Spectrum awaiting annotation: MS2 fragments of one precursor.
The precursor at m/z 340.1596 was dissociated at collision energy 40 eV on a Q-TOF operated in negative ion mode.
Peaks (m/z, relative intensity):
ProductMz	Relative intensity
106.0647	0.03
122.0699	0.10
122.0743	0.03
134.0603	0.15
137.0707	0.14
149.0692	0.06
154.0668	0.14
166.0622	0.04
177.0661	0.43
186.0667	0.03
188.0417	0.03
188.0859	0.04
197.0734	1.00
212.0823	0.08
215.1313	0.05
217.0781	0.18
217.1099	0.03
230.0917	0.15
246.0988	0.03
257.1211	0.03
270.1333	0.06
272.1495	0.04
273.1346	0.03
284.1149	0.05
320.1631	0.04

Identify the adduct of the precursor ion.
[M-H]-
Provide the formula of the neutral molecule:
C15H21F2N5O2
Structure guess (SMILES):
N(C)(C)c1cnc(C(=O)N2CCCCC2C(=O)NCC(F)F)cn1
